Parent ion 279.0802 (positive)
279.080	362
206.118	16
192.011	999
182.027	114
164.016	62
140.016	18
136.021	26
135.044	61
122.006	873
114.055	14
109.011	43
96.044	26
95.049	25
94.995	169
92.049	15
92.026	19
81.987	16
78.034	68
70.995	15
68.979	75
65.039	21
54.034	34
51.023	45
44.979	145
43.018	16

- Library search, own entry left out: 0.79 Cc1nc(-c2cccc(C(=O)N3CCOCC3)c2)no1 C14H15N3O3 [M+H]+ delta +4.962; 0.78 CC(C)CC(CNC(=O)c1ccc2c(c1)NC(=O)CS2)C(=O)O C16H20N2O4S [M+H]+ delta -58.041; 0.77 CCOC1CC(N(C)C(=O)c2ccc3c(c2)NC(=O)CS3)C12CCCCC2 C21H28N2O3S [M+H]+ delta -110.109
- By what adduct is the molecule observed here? [M+H]+
- Neutral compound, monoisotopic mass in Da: 278.0725
- Molecular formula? C13H14N2O3S
- Seeing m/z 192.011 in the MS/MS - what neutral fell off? C4H9NO
- Any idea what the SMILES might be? CC1(O)CN(C(=O)c2ccc3c(c2)NC(=O)CS3)C1
- Instrument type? Orbitrap ID-X, MSn scans merged into one pseudo-MS2
- Energy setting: NCE 20/30/40/60 merged
